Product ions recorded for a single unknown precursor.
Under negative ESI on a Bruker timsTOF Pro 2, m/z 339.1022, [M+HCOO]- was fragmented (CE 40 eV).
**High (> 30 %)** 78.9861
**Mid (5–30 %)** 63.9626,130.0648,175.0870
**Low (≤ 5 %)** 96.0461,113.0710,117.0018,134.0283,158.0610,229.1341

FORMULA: C14H18N2O3S
SMILES: O=C(NC1CCS(=O)(=O)C1)NC1CCc2ccccc21
